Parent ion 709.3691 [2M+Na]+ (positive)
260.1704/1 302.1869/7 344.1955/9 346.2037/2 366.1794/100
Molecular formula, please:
C19H25N3O3
Double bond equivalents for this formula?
9
Substructure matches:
amide; benzene ring; piperidine
Structure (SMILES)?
CCOc1ccc(CCC2CCN(C(=O)c3noc(C)n3)CC2)cc1
MS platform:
Bruker timsTOF Pro 2
Collision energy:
40 eV
CCS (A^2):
275.8
